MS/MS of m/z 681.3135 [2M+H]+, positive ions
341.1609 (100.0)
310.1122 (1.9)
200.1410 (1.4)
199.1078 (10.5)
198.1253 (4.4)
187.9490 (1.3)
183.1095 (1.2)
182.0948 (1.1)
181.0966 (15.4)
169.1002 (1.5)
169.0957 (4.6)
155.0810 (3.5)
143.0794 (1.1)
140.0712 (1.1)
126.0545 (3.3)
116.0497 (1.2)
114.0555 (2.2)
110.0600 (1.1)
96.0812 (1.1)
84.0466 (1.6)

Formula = C18H20N4O3
Smiles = CNC(=O)C1CC(=O)N(C2CN(C(=O)Cc3cccc(C#N)c3)C2)C1
Instrument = Bruker timsTOF Pro 2
Collision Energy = stepped 20/40/60 eV
Ccs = 246.0
